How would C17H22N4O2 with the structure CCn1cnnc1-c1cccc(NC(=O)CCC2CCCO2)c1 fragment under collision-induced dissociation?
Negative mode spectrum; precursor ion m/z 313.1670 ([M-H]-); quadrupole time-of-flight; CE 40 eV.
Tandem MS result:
158.0599: 18 <C10H8NO-> / 159.0680: 47 <C8H7N4-> / 185.0461: 24 <C9H5N4O-> / 187.0990: 100 <C10H11N4-> / 313.1645: 3 <C17H21N4O2->
